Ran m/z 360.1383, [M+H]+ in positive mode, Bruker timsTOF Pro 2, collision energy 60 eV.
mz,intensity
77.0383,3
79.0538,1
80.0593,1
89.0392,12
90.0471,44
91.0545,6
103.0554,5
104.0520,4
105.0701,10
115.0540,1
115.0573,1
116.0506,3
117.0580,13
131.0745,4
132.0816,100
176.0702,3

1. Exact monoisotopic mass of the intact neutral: 359.1304
2. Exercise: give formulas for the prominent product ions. 132.0816 C9H10N+, 117.0580 C8H7N+, 90.0471 C7H6+
3. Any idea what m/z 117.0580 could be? C8H7N+
4. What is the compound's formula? C18H21N3O3S
5. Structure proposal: C(c1nc(C(=O)NCc2ccc(N3CCOC3=O)cc2)cs1)C(C)C
